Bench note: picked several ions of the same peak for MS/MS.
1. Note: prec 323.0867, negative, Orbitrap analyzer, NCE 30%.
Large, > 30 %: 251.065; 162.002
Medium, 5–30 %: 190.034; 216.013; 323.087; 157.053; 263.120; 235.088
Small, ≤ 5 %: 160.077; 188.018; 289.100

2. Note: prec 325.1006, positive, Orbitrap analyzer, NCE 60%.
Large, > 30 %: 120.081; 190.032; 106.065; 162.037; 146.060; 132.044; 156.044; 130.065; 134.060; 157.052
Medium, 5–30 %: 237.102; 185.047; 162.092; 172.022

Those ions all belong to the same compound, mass 324.0940 from 323.0867 as [M-H]-, 324.0933 from 325.1006 as [M+H]+.
1. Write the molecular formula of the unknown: C18H16N2O2S
2. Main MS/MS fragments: from the [M+H]+ precursor, 190.032 C10H8NOS+; 162.037 C9H8NS+; 146.060 C9H8NO+; 120.081 C8H10N+; 106.065 C7H8N+
3. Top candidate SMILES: Cc1ccc(N2C(=O)CCSC23C(=O)Nc2ccccc23)cc1
4. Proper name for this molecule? 2,4'-dioxo-3'-(4-methylphenyl)-spiro[indoline-3,2'-[1,3]-thiazinane]
